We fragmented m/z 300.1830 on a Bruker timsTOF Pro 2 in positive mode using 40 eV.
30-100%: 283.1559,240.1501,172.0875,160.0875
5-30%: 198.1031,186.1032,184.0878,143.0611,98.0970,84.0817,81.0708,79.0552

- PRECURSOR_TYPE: [M+H]+
- Interpreted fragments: 283.1559 C16H19N4O+; 240.1501 C15H18N3+; 172.0875 C10H10N3+; 160.0875 C9H10N3+; 81.0708 C6H9+
- Identify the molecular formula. C16H21N5O
- Structure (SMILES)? Cc1cccc2c(N3CCCCC3CNC(N)=O)ncnc12
